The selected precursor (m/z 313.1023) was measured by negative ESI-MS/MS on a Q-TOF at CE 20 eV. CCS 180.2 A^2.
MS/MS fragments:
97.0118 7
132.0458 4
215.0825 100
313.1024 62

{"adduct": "[M-H]-", "formula": "C17H18N2O2S", "smiles": "Cc1ccc(C(=O)NC2CC2)cc1NC(=O)c1sccc1C"}
